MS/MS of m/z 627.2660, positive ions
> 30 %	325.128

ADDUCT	[2M+Na]+
NEUTRAL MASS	302.1379
FORMULA	C15H18N4O3
FRAGMENTS	325.128 C15H18N4NaO3+
INSTRUMENT	Bruker timsTOF Pro 2
COLLISION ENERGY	20 eV
CCS	229.4
